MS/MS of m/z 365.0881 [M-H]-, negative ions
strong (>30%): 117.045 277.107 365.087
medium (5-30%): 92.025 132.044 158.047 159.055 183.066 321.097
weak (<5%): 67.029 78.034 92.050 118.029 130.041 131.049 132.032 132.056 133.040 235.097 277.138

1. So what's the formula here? C18H14N4O5
2. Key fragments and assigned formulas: 321.097 C17H13N4O3-; 277.107 C16H13N4O-; 118.029 C7H4NO-; 92.025 C4H2N3-
3. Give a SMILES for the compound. O=C(O)c1cccc(Nc2nccc(Nc3ccc(O)c(C(=O)O)c3)n2)c1
4. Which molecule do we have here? 5-))2-(3-Carboxyanilino)pyrimidin-4-yl(amino(-2-hydroxybenzoic acid
5. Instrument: Orbitrap ID-X
6. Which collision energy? stepped or merged NCE 20/30/60
